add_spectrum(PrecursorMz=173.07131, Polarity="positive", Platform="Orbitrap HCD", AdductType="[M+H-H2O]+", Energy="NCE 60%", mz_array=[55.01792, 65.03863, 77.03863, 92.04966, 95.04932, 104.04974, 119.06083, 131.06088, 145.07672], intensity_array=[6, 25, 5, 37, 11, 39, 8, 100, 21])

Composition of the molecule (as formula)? C10H10N2O2
What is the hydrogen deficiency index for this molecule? 7
Ontology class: Organoheterocyclic compounds / Benzimidazoles
Annotated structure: O=C(O)CCc1nc2ccccc2[nH]1
What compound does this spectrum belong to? Procodazole
